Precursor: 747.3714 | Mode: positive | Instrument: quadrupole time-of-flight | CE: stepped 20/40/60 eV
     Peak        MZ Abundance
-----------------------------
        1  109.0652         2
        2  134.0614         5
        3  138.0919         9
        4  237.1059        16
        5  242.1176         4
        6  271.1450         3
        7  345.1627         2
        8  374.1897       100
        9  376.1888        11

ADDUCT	[2M+H]+
NEUTRAL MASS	373.1824
FORMULA	C20H27N3O2S
PRECURSOR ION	C40H55N6O4S2+
FRAGMENTS	374.1897 C20H28N3O2S+, 237.1059 C12H17N2OS+, 138.0919 C8H12NO+
RDBE	9
SMILES	Cc1c(NC(=O)C2CC23CCNCC3)cccc1C(=O)N1CCSCC1
